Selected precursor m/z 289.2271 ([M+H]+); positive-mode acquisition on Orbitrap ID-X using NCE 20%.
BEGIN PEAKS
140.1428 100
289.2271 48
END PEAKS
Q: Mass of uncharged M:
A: 288.2202
Q: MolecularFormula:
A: C18H28N2O
Q: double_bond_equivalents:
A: 6
Q: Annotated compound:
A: Levobupivacaine
Q: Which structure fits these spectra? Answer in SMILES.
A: CCCCN1CCCCC1C(=O)Nc1c(C)cccc1C
